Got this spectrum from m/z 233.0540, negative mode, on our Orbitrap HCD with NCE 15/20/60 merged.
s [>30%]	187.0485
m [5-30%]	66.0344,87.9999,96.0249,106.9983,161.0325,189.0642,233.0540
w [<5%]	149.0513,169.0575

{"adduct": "[M-H]-", "neutral_mass": "234.0616", "precursor_ion": "C9H8F3N2O2-", "formula": "C9H9F3N2O2", "rdbe": "5", "name": "2-(trifluoromethyl)-5H,6H,7H,8H-imidazo[1,2-a]pyridine-3-carboxylic acid", "smiles": "O=C(O)c1c(C(F)(F)F)nc2n1CCCC2"}
